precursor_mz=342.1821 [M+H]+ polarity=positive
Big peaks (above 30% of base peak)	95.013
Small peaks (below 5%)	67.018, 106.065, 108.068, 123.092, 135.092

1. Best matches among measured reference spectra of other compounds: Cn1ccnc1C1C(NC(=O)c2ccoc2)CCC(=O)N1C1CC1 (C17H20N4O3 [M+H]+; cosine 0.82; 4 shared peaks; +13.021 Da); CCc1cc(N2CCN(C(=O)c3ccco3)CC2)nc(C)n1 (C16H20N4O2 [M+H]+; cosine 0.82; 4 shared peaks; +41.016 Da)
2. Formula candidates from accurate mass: C12H29ClN5O2P (+0.2 ppm), C16H24FN3O4 (-0.8 ppm), C19H23N3O3 (+2.6 ppm); 41 CHNOPSFCl formulas within 10 ppm
3. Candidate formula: C19H23N3O3
4. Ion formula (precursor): C19H24N3O3+
5. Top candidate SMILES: CC(=O)Nc1cc(NC2CCN(C(=O)c3ccoc3)CC2)ccc1C
6. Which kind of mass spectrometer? Bruker timsTOF Pro 2
7. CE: 60 eV
8. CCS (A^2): 173.3
